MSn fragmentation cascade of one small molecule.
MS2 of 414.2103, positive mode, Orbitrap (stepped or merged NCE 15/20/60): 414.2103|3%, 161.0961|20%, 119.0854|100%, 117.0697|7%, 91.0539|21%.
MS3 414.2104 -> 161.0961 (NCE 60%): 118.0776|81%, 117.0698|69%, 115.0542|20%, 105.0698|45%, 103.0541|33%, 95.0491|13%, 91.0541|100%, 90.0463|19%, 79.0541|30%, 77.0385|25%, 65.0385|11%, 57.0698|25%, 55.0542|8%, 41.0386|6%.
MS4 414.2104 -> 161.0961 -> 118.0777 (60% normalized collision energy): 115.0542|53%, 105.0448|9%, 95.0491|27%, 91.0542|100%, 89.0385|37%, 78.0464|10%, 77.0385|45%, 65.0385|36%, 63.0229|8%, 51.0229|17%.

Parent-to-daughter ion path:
C24H32NO3S+ -(C13H19NO2S)-> C11H13O+ -(C2H3O)-> C9H10+
Ionization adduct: [M+H]+. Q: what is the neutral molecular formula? C24H31NO3S. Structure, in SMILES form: CCc1ccc(CN(C(=O)c2ccc(C(C)(C)C)cc2)C2CCS(=O)(=O)C2)cc1.
